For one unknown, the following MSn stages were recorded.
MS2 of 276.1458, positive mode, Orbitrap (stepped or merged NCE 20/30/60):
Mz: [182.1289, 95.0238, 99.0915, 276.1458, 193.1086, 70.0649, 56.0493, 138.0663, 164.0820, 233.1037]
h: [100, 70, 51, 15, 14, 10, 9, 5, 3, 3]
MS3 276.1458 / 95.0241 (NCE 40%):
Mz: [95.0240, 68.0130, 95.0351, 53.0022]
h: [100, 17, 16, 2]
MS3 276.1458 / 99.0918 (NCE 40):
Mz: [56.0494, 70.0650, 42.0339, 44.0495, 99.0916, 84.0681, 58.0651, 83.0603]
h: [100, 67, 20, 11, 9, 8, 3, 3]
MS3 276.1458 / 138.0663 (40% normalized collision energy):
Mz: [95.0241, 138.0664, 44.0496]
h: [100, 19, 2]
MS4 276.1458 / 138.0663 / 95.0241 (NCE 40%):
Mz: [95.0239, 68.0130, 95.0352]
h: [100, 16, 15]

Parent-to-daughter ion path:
C13H18N5O2+, minus C9H15N3O gives C4H3N2O+
C13H18N5O2+, minus C8H7N3O2 gives C5H11N2+
C13H18N5O2+, minus C7H10N2O gives C6H8N3O+, minus C2H5N gives C4H3N2O+
ADDUCT: [M+H]+
FORMULA: C13H17N5O2
SMILES: c1(C)cc(CN2CCN(C(=O)c3cn[nH]c3)CC2)no1
